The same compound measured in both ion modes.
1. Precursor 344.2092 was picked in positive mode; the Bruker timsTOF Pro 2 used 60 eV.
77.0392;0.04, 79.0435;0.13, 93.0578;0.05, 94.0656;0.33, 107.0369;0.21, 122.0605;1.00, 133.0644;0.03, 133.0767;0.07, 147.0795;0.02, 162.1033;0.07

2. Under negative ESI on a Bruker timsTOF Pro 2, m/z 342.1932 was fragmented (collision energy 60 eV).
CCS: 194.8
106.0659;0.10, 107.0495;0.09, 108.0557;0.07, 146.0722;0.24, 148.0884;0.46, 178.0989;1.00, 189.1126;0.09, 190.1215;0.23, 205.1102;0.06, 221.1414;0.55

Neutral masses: 343.2019 from 344.2092 as [M+H]+, 343.2005 from 342.1932 as [M-H]-.
1. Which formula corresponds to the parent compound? C18H25N5O2
2. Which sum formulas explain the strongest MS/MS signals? from the [M+H]+ precursor, 162.1033 C9H12N3+, 133.0767 C8H9N2+, 122.0605 C7H8NO+, 94.0656 C6H8N+, 79.0435 C5H5N+
3. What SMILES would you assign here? n1[nH]c(C2CN(C(=O)c3cc[nH]c3CC)CC2C2CC2)nc1COC
